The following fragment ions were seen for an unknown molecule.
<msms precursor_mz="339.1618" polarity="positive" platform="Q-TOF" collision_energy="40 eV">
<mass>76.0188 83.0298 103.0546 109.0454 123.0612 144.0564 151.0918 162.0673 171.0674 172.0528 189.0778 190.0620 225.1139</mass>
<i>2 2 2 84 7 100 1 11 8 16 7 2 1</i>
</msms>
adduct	[M+H]+
neutral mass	338.1543
fragments	189.0778 C9H9N4O+; 172.0528 C9H6N3O+; 123.0612 C8H8F+; 109.0454 C7H6F+
formula	C19H19FN4O
rdbe	12
smiles	CC(C)(CNC(=O)c1cc(-n2cccn2)ccn1)c1ccc(F)cc1
